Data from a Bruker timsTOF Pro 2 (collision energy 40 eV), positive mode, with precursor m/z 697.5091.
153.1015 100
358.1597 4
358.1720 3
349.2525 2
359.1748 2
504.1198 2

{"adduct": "[2M+H]+", "formula": "C19H32N4O2", "rdbe": "6", "smiles": "CCC1CN(C(=O)C2CC2)CCC1NCc1c(C)nn(CCO)c1C"}
